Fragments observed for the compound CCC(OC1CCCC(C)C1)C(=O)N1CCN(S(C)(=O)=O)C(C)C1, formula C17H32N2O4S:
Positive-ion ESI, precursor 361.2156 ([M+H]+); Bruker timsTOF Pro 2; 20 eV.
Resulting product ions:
|mass/charge|Int.|ion|
|---|---|---|
|97.102|0.04|C7H13+|
|179.086|0.32||
|205.065|0.02||
|247.111|0.04|C10H19N2O3S+|
|265.122|1.00|C10H21N2O4S+|
|267.120|0.06||
|361.216|0.04|C17H33N2O4S+|
Collision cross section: 187.0
